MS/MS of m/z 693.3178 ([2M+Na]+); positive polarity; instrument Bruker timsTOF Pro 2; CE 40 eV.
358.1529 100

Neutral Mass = 335.1634
Formula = C20H21N3O2
